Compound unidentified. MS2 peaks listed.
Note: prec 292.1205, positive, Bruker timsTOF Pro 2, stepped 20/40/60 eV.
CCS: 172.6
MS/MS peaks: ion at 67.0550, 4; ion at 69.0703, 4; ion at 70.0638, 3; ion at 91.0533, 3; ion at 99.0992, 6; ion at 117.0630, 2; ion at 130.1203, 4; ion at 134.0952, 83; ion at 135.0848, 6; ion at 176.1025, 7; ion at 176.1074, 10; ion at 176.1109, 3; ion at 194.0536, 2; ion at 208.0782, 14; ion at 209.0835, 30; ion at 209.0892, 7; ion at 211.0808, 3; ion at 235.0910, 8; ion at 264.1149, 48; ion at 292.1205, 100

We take [M+Na]+, so the intact neutral weighs 292.1205 - 22.9892 = 269.1313 Da.
Taking C11H19N5OS from the 16 candidates at 10 ppm (+0.9 ppm error, RDBE 5).
The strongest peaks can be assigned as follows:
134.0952 C7H13NNa+, loss of C4H6N4OS
69.0703 C5H9+, loss of C6H10N5NaOS
67.0550 C5H7+, loss of C6H12N5NaOS
Putative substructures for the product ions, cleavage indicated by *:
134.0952 *N(C)C1CCCCC1
69.0703 *CCCCC*
67.0550 *CCCCC*
Record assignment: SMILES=CN(C(=O)CSc1nnnn1C)C1CCCCC1; formula=C11H19N5OS
